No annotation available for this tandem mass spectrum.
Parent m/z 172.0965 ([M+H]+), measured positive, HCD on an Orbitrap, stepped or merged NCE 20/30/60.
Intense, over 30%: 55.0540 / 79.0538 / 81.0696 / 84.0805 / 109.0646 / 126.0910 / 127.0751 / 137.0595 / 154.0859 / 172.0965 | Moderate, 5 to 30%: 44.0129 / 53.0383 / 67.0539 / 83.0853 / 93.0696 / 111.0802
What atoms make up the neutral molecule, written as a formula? C8H13NO3
Structure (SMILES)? C1CC(=O)NC1(C)CCC(=O)O
Can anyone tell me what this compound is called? 3-(2-methyl-5-oxopyrrolidin-2-yl)propanoic acid
